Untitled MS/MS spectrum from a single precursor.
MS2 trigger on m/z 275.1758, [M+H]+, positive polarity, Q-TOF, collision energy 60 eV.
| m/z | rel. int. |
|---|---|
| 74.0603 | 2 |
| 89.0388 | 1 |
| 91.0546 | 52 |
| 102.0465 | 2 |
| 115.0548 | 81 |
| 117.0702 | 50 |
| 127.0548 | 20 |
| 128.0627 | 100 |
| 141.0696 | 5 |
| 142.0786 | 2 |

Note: [M+H]+ assumed; M = 275.1758 - 1.0073 = 274.1685 Da.
Filtering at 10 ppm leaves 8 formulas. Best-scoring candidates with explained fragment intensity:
C9H22N8S -1.1 ppm, 16%
C16H22N2O2 +1.4 ppm, 98%
C9H19FN8O +7.1 ppm, 58%
The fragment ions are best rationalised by C16H22N2O2 (delta +1.4 ppm, RDBE 7).
Assign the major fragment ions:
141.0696 C11H9+, loss of C5H14N2O2
128.0627 C10H8+, loss of C6H15N2O2
127.0548 C10H7+, loss of C6H16N2O2
117.0702 C9H9+, loss of C7H14N2O2
115.0548 C9H7+, loss of C7H16N2O2
91.0546 C7H7+, loss of C9H16N2O2; benzyl/tropylium
Best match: 3-(but-3-en-2-yl)-1-(2-phenyloxan-4-yl)urea (C16H22N2O2), SMILES C=CC(C)NC(=O)NC1CCOC(c2ccccc2)C1
